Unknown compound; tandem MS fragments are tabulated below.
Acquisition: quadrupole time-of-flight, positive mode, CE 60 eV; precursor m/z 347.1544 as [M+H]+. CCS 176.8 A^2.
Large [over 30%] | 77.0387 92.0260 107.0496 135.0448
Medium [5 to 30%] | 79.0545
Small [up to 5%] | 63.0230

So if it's [M+H]+, the molecule itself is 347.1544 - 1.0073 = 346.1471 Da.
Q: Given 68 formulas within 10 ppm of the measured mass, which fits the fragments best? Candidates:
C10H22N10S2 +0.3 ppm, 100%
C17H28ClO3P +1.9 ppm, 100%
C17H22N4O2S +2.2 ppm, 100%
C13H22N4O7 -5.0 ppm, 100%
C16H26O6S +6.1 ppm, 100%
The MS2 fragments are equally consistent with C17H22N4O2S and with C10H22N10S2; C17H22N4O2S is the formula (+2.2 ppm, RDBE 9).
Interpreting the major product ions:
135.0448 C8H7O2+, loss of C9H16N4S; methylenedioxybenzyl or methoxybenzoyl
107.0496 C7H7O+, loss of C10H16N4OS
79.0545 C6H7+, loss of C11H16N4O2S
77.0387 C6H5+, loss of C11H18N4O2S; phenyl
Substructure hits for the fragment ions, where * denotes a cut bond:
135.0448 *C(=O)c1ccc(OC)cc1
107.0496 *c1ccc(OC)cc1
79.0545 *c1ccc(*)cc1
77.0387 *c1ccc(*)cc1
Our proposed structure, CCc1nsc(N2CCCN(C(=O)c3ccc(OC)cc3)CC2)n1, matches the formula C17H22N4O2S.
